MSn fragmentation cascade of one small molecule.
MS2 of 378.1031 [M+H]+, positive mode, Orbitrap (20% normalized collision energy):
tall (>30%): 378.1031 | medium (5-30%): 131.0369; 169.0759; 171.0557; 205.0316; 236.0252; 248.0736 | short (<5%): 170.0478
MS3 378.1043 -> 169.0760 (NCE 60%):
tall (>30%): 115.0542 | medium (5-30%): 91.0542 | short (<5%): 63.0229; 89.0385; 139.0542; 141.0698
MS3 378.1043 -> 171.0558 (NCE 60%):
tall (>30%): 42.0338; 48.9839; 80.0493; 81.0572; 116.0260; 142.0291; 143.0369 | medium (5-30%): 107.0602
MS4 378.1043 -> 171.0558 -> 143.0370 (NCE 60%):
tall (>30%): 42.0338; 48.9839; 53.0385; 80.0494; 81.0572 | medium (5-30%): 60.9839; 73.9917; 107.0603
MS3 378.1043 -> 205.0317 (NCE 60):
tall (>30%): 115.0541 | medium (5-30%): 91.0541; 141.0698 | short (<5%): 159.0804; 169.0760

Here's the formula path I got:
C18H21ClN3O2S+ -(C7H12ClN3)-> C11H9O2S+
1. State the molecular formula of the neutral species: C18H20ClN3O2S
2. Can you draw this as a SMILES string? Cc1ccc2cc(S(=O)(=O)NCCn3nc(C)c(Cl)c3C)ccc2c1
